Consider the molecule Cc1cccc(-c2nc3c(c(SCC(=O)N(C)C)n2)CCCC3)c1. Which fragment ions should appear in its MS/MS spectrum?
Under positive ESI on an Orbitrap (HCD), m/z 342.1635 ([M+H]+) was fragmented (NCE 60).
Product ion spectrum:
moderate (5-30%)	58.0648 / 72.0440 / 79.0538 / 118.0647 / 221.1072 / 255.0950 / 267.0949
intense (30-100%)	102.0368 / 223.1228 / 237.1386 / 241.0793 / 269.1107
